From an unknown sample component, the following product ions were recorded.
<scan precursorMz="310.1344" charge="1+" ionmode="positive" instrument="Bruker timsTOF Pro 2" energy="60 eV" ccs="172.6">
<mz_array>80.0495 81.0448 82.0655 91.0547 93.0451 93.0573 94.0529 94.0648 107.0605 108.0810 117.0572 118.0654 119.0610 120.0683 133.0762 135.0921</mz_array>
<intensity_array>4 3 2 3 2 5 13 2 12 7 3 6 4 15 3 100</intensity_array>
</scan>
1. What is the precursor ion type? [M+H]+
2. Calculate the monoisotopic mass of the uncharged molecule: 309.1259
3. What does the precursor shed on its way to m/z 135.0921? C5H9N3O2S
4. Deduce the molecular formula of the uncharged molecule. C13H19N5O2S
5. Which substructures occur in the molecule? sulfonamide; imidazole; pyrazole
6. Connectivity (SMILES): CN(Cc1cn2c(n1)CCCC2)S(=O)(=O)c1cnn(C)c1
